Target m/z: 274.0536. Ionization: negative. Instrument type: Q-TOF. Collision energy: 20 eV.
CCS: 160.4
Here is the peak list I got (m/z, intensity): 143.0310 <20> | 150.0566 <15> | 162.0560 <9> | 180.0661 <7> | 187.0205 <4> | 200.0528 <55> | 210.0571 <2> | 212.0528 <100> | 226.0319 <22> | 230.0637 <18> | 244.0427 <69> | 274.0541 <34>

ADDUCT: [M-H]-
FORMULA: C11H11F2NO5
GROUPS: carboxylic acid, amide, alcohol, benzene ring
SMILES: O=C(NC(CO)C(=O)O)c1cccc(OC(F)F)c1
NAME: (2S)-2-{[3-(difluoromethoxy)phenyl]formamido}-3-hydroxypropanoic acid
